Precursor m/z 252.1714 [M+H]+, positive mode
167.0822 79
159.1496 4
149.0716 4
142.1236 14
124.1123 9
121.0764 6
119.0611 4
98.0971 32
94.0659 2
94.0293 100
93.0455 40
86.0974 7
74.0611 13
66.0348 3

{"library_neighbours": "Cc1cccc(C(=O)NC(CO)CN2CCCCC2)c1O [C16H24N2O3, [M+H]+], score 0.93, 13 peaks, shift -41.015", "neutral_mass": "251.1634", "formula": "C13H21N3O2", "neutral_losses": "C5H11N (piperidine) to 167.0822", "smiles": "c1cc[nH]c1C(=O)NC(CO)CN1CCCCC1", "instrument": "Bruker timsTOF Pro 2", "collision_energy": "40 eV", "ccs": "159.0"}
